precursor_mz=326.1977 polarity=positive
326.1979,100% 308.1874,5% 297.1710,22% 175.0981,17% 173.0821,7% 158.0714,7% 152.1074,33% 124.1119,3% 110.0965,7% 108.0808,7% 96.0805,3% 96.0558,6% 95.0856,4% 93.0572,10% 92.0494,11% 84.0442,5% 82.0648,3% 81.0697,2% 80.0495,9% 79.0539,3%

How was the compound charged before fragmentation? [M+H-H2O]+
Give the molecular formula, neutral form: C18H25N5O2
Determine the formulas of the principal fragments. 297.1710 C17H21N4O+; 175.0981 C9H11N4+; 152.1074 C9H14NO+; 93.0572 C6H7N+; 80.0495 C5H6N+
Structural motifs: amide, alcohol, tertiary amine, pyridine, piperazine, pyrazole
Proposed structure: CCC(O)CN1CCN(C(=O)c2cn(C)nc2-c2cccnc2)CC1
Which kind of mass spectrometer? Bruker timsTOF Pro 2
CE: 20/40/60 eV combined
CCS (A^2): 174.8
